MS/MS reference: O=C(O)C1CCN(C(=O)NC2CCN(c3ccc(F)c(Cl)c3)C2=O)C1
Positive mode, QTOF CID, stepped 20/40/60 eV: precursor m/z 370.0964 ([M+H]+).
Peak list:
# mz,INTENSITY
70.0664,8
98.0611,34
114.0556,5
116.0716,89
124.0405,7
142.0508,39
148.0564,8
149.0639,5
156.0017,18
158.0175,24
184.0335,10
212.0283,45
227.0391,16
229.0544,34
255.0341,92
370.0977,100
Ion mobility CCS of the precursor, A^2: 189.4
